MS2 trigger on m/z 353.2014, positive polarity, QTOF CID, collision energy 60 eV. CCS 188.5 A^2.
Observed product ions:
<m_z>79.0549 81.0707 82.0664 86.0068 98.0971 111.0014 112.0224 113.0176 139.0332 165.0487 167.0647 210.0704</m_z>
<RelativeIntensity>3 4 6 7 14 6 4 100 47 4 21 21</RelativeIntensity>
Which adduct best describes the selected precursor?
[M+H]+
Molecular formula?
C17H28N4O2S
Identify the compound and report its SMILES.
CCOC1(C)CCN(C(=O)NC2CCN(c3nccs3)CC2)CC1
